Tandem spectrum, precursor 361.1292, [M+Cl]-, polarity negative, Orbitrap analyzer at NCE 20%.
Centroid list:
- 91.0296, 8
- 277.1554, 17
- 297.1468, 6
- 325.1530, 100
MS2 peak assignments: 325.1530 C15H17N8O-, 91.0296 C5H3N2-
Which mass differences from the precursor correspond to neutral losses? ClH (hydrogen chloride) to 325.1530
MolecularFormula: C15H18N8O
Assigned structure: CN1CC(NC(=O)c2ccn3nnnc3c2)C(c2cncn2C)C1
